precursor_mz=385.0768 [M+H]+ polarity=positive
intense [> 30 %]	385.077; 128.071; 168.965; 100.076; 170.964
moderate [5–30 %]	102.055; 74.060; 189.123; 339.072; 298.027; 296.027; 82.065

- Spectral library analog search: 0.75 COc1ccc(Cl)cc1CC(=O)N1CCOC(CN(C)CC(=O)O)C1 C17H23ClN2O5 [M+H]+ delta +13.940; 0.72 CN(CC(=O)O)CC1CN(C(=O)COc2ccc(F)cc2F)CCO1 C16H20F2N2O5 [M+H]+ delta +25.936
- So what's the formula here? C16H21BrN2O4
- What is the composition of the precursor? C16H22BrN2O4+
- Rings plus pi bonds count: 7
- Output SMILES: CN(CC(=O)O)CC1CN(C(=O)Cc2cccc(Br)c2)CCO1
- Which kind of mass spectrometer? Bruker timsTOF Pro 2
- Collision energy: 20/40/60 eV combined
- Collision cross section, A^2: 173.6
